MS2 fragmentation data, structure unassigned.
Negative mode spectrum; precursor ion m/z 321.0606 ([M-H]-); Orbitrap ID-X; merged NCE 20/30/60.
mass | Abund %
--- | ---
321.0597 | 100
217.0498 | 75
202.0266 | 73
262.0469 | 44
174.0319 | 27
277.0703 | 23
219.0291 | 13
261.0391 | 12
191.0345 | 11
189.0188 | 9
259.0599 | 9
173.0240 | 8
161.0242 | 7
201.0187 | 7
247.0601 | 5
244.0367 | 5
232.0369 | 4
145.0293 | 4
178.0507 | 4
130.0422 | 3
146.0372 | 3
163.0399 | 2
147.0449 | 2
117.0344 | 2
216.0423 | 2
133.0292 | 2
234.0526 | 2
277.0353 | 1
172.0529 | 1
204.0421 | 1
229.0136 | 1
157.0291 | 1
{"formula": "C15H14O8", "groups": "ester; phenol; alcohol; methoxy; benzene ring", "smiles": "COC(=O)c1c(O)c(O)cc2oc3c(c(=O)c12)COC(C)(O)C3"}
